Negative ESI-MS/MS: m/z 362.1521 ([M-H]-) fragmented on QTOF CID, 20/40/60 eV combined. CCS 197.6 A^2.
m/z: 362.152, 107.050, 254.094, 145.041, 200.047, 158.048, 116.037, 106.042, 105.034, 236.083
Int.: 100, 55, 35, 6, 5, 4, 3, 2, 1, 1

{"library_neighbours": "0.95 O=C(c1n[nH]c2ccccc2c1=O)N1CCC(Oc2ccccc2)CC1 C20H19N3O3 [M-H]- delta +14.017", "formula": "C21H21N3O3", "smiles": "Cc1ccc(OC2CCN(C(=O)c3n[nH]c4ccccc4c3=O)CC2)cc1"}
